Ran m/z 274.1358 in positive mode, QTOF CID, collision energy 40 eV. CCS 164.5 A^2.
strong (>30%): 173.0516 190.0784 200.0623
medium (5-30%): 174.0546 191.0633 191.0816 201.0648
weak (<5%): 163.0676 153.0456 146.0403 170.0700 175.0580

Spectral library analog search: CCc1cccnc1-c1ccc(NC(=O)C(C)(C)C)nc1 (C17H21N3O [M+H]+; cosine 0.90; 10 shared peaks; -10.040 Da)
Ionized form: [M+H]+
Which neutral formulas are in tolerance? C15H16FN3O (+2.9 ppm), C15H19N3S (-5.3 ppm), C18H15N3 (+7.1 ppm), C10H22F2NO3P (-7.4 ppm); 16 CHNOPSFCl formulas within 10 ppm
Which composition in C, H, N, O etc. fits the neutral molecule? C15H16FN3O
Major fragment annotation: 200.0623 C11H7FN3+; 190.0784 C10H9FN3+; 173.0516 C10H6FN2+
Structure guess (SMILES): CC(C)(C)C(=O)Nc1ccc(-c2ncccc2F)cn1
